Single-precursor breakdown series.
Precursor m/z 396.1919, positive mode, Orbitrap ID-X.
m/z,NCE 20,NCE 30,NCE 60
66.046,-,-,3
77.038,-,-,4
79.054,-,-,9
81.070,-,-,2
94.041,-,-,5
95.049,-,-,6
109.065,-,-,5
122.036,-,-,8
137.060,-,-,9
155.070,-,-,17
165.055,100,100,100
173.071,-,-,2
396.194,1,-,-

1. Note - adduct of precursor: [M+H]+
2. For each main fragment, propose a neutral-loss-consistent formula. 165.055 C9H9O3+
3. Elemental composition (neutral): C22H25N3O4
4. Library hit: vesnarinone
5. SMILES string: COc1ccc(C(=O)N2CCN(c3ccc4c(c3)CCC(=O)N4)CC2)cc1OC
